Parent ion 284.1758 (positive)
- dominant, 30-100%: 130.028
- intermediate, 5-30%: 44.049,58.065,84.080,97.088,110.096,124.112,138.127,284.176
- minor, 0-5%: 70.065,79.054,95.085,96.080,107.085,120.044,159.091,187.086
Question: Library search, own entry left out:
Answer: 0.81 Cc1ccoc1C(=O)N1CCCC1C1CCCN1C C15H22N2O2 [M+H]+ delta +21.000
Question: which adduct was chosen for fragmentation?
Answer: [M+H]+
Question: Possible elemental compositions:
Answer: C17H21N3O (+0.2 ppm), C9H23ClFN7 (-0.8 ppm), C7H19F2N9O (+1.6 ppm), C9H25N5O3S (+2.5 ppm), C14H22FN3O2 (-3.8 ppm); 6 CHNOPSFCl formulas within 5 ppm
Question: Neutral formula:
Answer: C17H21N3O
Question: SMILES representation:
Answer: CN1CCCC2CN(C(=O)c3cccc(C#N)c3)CCC21
Question: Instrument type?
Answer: Orbitrap ID-X
Question: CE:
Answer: NCE 45%
